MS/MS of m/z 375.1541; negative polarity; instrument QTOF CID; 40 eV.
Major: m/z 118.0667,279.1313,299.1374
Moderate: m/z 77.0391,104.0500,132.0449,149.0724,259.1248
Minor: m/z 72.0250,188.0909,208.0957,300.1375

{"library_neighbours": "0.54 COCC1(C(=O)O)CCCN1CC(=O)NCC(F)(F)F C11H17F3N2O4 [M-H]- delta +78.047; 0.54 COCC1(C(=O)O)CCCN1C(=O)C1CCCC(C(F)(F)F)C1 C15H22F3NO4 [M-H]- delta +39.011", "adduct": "[M+HCOO]-", "candidate_formulas": "C16H21F3N2O2 (+1.2 ppm), C11H22ClF3N6 (+3.8 ppm), C19H20F2N2O (+4.6 ppm), C18H22N2O4 (-6.2 ppm); 46 CHNOPSFCl formulas within 10 ppm", "formula": "C16H21F3N2O2", "fragments": "299.1374 C15H18F3N2O-; 279.1313 C15H17F2N2O-; 259.1248 C15H16FN2O-; 149.0724 C8H9N2O-; 132.0449 C8H6NO-; 118.0667 C8H8N-; 104.0500 C7H6N-; 77.0391 C6H5-", "name": "1-[(1S)-2-hydroxy-1-phenylethyl]-3-[4-(trifluoromethyl)cyclohexyl]urea", "smiles": "O=C(NC1CCC(C(F)(F)F)CC1)NC(CO)c1ccccc1"}
